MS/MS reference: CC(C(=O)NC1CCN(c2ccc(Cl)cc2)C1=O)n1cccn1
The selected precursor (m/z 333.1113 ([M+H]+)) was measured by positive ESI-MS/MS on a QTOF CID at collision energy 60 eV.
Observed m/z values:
# Intense, > 30 %
95.061,140.027
# Moderate, 5–30 %
68.049,69.045,105.058,111.000,130.066,138.011
# Faint, ≤ 5 %
77.038,78.034,104.050,112.007,131.073,166.043,194.037
